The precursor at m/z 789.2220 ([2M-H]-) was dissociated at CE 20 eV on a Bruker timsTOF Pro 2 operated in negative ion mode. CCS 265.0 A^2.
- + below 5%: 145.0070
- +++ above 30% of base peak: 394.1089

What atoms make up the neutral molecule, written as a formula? C17H21N3O6S. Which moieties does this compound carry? carboxylic acid, methoxy, sulfonamide, benzene ring, pyrazole. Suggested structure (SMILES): COc1cc2c(cc1OC)CCN(S(=O)(=O)c1ccnn1C)C2CC(=O)O.
